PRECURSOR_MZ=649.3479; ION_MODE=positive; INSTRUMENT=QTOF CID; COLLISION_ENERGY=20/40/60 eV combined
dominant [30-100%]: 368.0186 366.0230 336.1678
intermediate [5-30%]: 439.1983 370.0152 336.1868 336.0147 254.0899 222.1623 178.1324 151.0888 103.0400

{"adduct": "[2M+Na]+", "formula": "C18H23N3O2", "smiles": "c1cccc(C(=O)NCCCc2nc(C3CCCCC3)no2)c1", "name": "N-[3-(3-cyclohexyl-1,2,4-oxadiazol-5-yl)propyl]benzamide"}
